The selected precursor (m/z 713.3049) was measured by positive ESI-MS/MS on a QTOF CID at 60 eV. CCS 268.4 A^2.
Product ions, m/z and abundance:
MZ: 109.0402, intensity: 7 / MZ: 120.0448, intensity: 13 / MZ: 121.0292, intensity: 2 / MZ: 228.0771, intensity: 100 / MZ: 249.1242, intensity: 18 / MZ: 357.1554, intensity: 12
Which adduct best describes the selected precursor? [2M+H]+. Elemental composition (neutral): C18H20N4O4. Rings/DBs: 11. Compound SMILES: C(=O)(Nc1ccc(C(=O)N2CCC(C(=O)O)CC2)cc1)c1cc(C)[nH]n1. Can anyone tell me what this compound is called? 1-[4-(5-methyl-1H-pyrazole-3-amido)benzoyl]piperidine-4-carboxylic acid.
